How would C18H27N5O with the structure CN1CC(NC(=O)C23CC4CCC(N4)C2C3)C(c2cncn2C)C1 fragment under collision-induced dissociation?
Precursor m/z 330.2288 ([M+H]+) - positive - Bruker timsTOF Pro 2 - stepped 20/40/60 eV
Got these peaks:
x:330.229 intensity:100 ann:C18H28N5O+ | x:150.092 intensity:24 ann:C9H12NO+ | x:94.065 intensity:21 ann:C6H8N+ | x:122.097 intensity:13 ann:C8H12N+ | x:164.119 intensity:7 ann:C9H14N3+ | x:123.092 intensity:6 ann:C7H11N2+ | x:132.081 intensity:6 ann:C9H10N+ | x:105.071 intensity:5 ann:C8H9+ | x:273.171 intensity:5 ann:C15H21N4O+ | x:162.103 intensity:5 ann:C9H12N3+ | x:80.049 intensity:4 ann:C5H6N+ | x:133.077 intensity:4 ann:C8H9N2+ | x:109.077 intensity:3 ann:C6H9N2+ | x:117.057 intensity:2 ann:C8H7N+
